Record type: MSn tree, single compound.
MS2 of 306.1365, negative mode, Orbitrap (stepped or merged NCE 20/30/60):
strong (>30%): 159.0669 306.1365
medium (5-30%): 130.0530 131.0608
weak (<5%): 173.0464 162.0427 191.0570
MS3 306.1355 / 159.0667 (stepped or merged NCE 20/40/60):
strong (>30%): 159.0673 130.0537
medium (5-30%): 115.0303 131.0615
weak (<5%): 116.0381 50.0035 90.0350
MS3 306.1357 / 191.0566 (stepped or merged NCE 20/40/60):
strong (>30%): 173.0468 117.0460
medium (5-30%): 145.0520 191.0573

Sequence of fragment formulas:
C17H16N5O-, minus C9H9NO gives C8H7N4-
1. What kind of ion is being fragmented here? [M-H]-
2. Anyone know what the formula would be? C17H17N5O
3. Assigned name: N~1~-(3,5-DIMETHYLPHENYL)-2-[3-(2-PYRIDYL)-1H-1,2,4-TRIAZOL-5-YL]ACETAMIDE
4. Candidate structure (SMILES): Cc1cc(C)cc(NC(=O)Cc2nc(-c3ccccn3)n[nH]2)c1
